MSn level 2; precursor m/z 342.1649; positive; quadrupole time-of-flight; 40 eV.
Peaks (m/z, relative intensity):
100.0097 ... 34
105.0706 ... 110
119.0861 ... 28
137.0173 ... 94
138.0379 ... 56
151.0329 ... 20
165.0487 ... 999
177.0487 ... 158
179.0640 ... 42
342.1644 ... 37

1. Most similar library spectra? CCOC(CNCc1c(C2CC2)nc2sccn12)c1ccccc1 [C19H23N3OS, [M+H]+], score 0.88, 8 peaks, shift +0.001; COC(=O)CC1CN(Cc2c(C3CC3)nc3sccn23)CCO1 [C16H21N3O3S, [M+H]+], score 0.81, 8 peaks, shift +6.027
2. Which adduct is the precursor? [M+H]+
3. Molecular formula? C19H23N3OS
4. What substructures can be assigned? alcohol, secondary amine, benzene ring, imidazole, thiazole
5. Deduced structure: Cc1ccc(CC(CO)NCc2c(C3CC3)nc3sccn23)cc1
